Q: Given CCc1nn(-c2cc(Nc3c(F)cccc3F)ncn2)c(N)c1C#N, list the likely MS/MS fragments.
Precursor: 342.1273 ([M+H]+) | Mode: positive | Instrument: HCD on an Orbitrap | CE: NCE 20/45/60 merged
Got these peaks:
            peak_mz  relative abundance
---------------------------------------
            45.0447                   5
            93.0446                   2
           120.0554                   6
           129.0382                   2
           179.0414                  18
           203.0726                   7
           207.0603                  10
           223.0790                   3
           297.0696                   4
           298.0899                   5
           342.1268                 100
